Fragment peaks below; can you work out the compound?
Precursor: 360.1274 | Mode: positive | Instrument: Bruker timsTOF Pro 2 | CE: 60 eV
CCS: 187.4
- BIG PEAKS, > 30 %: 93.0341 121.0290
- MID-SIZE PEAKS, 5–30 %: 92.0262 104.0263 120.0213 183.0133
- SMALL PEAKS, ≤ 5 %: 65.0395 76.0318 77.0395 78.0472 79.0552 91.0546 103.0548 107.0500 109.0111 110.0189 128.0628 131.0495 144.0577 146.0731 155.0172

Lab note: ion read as [M+H]+, so M = 360.1274 - 1.0073 = 359.1201 Da.
83 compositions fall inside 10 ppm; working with C19H21NO4S (+2.8 ppm; RDBE 10).
Interpretation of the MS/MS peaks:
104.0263 C7H4O+, loss of C12H18NO3S
93.0341 C6H5O+, loss of C13H17NO3S
92.0262 C6H4O+, loss of C13H18NO3S
77.0395 C6H5+, loss of C13H17NO4S; phenyl
65.0395 C5H5+, loss of C14H17NO4S
Cleavage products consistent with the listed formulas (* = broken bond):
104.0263 *C(=O)c1ccc(*)cc1
77.0395 *c1ccc(*)cc1
Everything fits COc1ccc2c(c1)CCN(C(=O)c1ccc(S(C)(=O)=O)cc1)CC2, a C19H21NO4S molecule.
